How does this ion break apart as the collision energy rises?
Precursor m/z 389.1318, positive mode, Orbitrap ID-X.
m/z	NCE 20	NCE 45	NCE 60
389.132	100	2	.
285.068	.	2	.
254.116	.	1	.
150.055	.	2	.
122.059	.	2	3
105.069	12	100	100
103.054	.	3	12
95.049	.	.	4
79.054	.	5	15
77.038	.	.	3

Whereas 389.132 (C23H21N2O2S+) is the most intense fragment under gentle conditions, 105.069 (C8H9+) prevails under harsh ones.
Which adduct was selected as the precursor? [M+H]+. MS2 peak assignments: 105.069 C8H9+, 103.054 C8H7+, 79.054 C6H7+. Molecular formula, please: C23H20N2O2S. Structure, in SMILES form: Oc1ccc(-c2csc(=Nc3ccccc3)n2CCc2ccccc2)c(O)c1.
